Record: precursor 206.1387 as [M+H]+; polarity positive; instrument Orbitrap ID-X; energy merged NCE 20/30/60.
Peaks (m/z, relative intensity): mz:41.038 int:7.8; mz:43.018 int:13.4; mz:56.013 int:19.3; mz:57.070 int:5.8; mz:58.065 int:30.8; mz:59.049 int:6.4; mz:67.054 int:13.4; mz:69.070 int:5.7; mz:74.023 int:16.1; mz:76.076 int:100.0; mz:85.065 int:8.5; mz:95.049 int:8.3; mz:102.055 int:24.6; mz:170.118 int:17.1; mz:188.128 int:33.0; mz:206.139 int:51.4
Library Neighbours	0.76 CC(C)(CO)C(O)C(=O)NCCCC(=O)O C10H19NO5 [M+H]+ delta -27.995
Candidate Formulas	C9H19NO4 (+0.1 ppm)
Formula	C9H19NO4
Neutral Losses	H2O (water) to 188.128
Rdbe	1
Class	Lipids and lipid-like molecules > Fatty Acyls > Fatty amides
Groups	amide; alcohol
Smiles	CC(C)(CO)C(O)C(=O)NCCCO
